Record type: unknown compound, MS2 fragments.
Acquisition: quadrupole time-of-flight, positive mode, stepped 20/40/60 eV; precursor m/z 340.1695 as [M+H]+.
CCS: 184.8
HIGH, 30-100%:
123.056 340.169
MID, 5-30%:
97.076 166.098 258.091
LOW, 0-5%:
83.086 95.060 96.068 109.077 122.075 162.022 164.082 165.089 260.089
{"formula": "C16H25N3O3S", "groups": "amide; pyrazole", "smiles": "Cc1cc(C(=O)N(C2CCCCC2)C2CCS(=O)(=O)C2)n(C)n1"}
